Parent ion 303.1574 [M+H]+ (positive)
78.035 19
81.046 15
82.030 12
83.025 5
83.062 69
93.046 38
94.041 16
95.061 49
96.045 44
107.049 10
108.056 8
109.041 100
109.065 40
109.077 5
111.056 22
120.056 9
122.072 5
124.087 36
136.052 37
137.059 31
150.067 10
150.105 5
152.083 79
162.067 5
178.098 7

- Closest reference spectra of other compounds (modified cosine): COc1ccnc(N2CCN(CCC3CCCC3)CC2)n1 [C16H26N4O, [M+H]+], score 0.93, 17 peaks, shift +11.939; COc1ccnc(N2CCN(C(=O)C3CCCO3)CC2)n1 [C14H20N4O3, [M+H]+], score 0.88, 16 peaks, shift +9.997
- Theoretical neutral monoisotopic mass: 302.1491
- Possible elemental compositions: C14H18N6O2 (+3.3 ppm), C19H20F2O (+6.3 ppm), C13H22N2O6 (+7.7 ppm), C9H16F2N10 (-8.7 ppm); 29 CHNOPSFCl formulas within 10 ppm
- What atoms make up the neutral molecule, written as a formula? C14H18N6O2
- Which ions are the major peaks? 152.083 C7H10N3O+, 136.052 C6H6N3O+, 109.041 C5H5N2O+, 93.046 C5H5N2+, 83.062 C4H7N2+
- Resolved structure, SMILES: C1CN(c2nccc(OC)n2)CCN1c1nccc(OC)n1
- Instrument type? Bruker timsTOF Pro 2
- Energy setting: 60 eV
- Collision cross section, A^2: 172.6
